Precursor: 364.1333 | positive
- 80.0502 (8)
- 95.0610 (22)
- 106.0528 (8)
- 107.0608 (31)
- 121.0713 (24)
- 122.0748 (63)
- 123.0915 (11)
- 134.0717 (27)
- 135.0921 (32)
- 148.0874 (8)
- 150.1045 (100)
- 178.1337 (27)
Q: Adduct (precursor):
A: [M+H]+
Q: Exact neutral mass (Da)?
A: 363.1253
Q: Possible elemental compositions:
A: C17H21N3O4S (+2.1 ppm), C11H24Cl2FN5O3 (+5.5 ppm), C17H24ClF2NOS (+6.9 ppm), C14H22F5NO2S (-8.6 ppm); 94 CHNOPSFCl formulas within 10 ppm
Q: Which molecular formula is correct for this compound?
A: C17H21N3O4S
Q: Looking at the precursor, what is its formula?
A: C17H22N3O4S+
Q: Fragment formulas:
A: 178.1337 C10H16N3+; 135.0921 C8H11N2+; 107.0608 C6H7N2+
Q: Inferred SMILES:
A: CCN(CC)c1ccc(CNS(=O)(=O)c2cccc3c2OCO3)cn1
Q: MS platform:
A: Bruker timsTOF Pro 2
Q: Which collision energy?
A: 60 eV
Q: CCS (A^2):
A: 190.2
